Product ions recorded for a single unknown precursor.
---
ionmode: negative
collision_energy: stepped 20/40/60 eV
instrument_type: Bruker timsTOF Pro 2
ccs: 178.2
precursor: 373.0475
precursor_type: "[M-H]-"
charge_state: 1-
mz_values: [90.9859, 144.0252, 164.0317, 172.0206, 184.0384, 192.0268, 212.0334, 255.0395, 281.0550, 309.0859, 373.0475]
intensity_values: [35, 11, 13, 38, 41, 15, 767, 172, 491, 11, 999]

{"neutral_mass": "374.0548", "precursor_ion": "C15H12F3N2O4S-", "fragments": "281.0550 C13H8F3N2O2-; 212.0334 C10H5F3NO-; 184.0384 C9H5F3N-; 172.0206 C10H3FNO-; 90.9859 C2H3O2S-", "formula": "C15H13F3N2O4S", "rdbe": "9", "groups": "amide; sulfone; benzene ring; pyridine; trifluoromethyl", "smiles": "O=C(c1cc2ccc(C(F)(F)F)cc2[nH]c1=O)N1CCS(=O)(=O)CC1", "name": "4-[2-oxo-7-(trifluoromethyl)-1,2-dihydroquinoline-3-carbonyl]-1lambda6-thiomorpholine-1,1-dione"}
